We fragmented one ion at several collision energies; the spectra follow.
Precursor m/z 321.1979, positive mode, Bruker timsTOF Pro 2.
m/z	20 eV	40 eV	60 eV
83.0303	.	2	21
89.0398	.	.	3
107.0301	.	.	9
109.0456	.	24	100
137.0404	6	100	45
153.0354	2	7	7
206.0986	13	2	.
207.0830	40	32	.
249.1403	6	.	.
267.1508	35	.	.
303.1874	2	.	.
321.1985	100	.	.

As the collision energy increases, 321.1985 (C18H26FN2O2+) gives way to 109.0456 (C7H6F+) as the dominant ion.
Question: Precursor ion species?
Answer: [M+H]+
Question: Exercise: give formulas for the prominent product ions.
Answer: 267.1508 C14H20FN2O2+, 207.0830 C12H12FO2+, 206.0986 C12H13FNO+, 137.0404 C8H6FO+, 109.0456 C7H6F+
Question: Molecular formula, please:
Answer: C18H25FN2O2
Question: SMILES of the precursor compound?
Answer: CNCC1CCN(C(=O)c2ccc(F)c(COCC3CC3)c2)C1
